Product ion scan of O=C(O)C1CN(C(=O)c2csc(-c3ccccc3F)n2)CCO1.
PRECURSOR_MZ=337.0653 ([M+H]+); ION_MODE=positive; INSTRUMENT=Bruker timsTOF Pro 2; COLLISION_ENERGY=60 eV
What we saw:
moz = { 84.975, 107.030, 134.041, 139.002, 146.041, 151.002, 158.007, 178.013, 206.008 };
RelativeIntensity = { 6.2, 8.2, 79.1, 3.6, 13.5, 16.6, 4.3, 100.0, 49.0 };
label = ["", "", "", "C6H3O4+", "", "", "", "", "C10H5FNOS+"]
Collision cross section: 169.7
